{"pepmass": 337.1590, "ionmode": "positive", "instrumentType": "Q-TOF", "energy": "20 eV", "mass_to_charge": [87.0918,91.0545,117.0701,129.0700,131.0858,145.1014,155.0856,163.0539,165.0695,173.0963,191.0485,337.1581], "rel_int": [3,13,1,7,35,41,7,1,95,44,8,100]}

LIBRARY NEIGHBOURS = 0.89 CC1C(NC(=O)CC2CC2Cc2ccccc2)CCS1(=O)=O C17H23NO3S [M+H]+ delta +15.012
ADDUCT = [M+H]+
NEUTRAL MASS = 336.1508
FORMULA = C17H24N2O3S
SMILES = CS(=O)(=O)N1CCN(C(=O)CC2CC2Cc2ccccc2)CC1
